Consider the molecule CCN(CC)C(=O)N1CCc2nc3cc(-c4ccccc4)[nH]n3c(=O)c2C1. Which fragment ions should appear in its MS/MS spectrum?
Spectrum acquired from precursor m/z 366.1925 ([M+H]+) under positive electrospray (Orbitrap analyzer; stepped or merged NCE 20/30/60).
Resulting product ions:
44.0129	5
72.0441	24
74.0962	15
80.0492	3
96.0442	2
100.0755	26
110.0235	3
117.1020	2
143.0605	3
165.0664	5
194.0970	2
195.0921	4
196.0874	3
210.1035	2
222.1024	10
238.0979	18
249.1145	5
250.0978	22
293.1033	100
366.1919	58
